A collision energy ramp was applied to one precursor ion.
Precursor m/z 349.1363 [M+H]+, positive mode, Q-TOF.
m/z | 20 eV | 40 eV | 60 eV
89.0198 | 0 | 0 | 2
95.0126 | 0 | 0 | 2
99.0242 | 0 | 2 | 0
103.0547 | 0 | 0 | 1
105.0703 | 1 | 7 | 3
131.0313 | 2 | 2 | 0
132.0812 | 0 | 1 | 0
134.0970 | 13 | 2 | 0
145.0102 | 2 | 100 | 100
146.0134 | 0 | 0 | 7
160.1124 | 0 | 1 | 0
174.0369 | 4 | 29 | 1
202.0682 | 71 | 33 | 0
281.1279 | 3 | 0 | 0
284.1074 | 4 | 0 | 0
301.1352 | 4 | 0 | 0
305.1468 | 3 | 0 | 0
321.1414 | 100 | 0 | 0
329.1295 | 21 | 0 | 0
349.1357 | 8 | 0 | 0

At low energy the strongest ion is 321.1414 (C17H19F2N2O2+), but at high energy 145.0102 (C6H3F2O2+) outgrows it.
What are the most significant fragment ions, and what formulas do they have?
329.1295 C18H18FN2O3+, 321.1414 C17H19F2N2O2+, 202.0682 C9H10F2NO2+, 174.0369 C7H6F2NO2+, 145.0102 C6H3F2O2+
Identify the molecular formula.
C18H18F2N2O3
Propose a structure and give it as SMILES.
C(F)(F)c1ccc(C(=O)N2CCCNC(=O)C2Cc2ccccc2)o1
